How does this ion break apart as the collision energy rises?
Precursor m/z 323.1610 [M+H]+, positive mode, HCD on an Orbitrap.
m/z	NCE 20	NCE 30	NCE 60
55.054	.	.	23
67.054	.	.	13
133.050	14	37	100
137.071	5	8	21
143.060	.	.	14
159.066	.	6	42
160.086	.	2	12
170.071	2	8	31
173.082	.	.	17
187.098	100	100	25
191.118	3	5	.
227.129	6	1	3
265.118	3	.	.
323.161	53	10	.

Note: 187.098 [C10H11N4+] is the top peak at low CE, replaced by 133.050 [C6H5N4+] once the energy is high.
1. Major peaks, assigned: 187.098 C10H11N4+, 173.082 C9H9N4+, 170.071 C10H8N3+, 160.086 C9H10N3+, 159.066 C8H7N4+, 143.060 C9H7N2+, 137.071 C7H9N2O+, 133.050 C6H5N4+
2. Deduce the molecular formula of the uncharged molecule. C17H18N6O
3. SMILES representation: N#Cc1nccnc1N1CCC(COc2ccc(C3CC3)nn2)C1
4. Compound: 3-(3-{[(6-cyclopropylpyridazin-3-yl)oxy]methyl}pyrrolidin-1-yl)pyrazine-2-carbonitrile
